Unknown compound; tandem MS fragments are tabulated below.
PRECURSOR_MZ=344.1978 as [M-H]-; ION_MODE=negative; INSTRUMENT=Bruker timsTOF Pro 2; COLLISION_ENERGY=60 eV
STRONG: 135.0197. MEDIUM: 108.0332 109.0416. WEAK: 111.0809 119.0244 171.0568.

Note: [M-H]- assumed; M = 344.1978 + 1.0073 = 345.2051 Da.
Taking C19H27N3O3 from the 26 candidates at 10 ppm (-0.5 ppm error, RDBE 8).
Going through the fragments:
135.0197 C6H3N2O2-, loss of C13H23NO
109.0416 C5H5N2O-, loss of C14H21NO2
108.0332 C5H4N2O-, loss of C14H22NO2
Structural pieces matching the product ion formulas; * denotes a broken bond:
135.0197 *Oc1cccnc1NC(*)=O
109.0416 *Nc1ncccc1O*
108.0332 *Nc1ncccc1O*
Best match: N-[3-(cyclohexylmethoxy)pyridin-2-yl]-1-methyl-2-oxopiperidine-4-carboxamide (C19H27N3O3), SMILES CN1CCC(C(=O)Nc2ncccc2OCC2CCCCC2)CC1=O
